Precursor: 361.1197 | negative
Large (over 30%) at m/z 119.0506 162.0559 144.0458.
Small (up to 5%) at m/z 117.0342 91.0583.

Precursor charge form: [M-H]-. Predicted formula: C21H18N2O4. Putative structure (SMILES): O=C(Nc1ccc(CNC(=O)C2Cc3ccccc3O2)cc1)c1ccco1. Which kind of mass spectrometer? Bruker timsTOF Pro 2. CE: 40 eV. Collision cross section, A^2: 194.8.
